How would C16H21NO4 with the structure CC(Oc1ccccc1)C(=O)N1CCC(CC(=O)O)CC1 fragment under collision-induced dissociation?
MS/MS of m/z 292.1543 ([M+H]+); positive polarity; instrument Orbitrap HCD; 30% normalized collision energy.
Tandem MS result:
mz: [121.0647, 142.0862, 144.1018, 170.1176, 199.1204, 126.0912, 82.0650, 140.1069, 292.1547, 198.1125, 128.0705, 93.0698, 184.0968, 170.0816]
intensity: [100, 96, 64, 46, 36, 20, 20, 18, 11, 10, 7, 6, 4, 2]
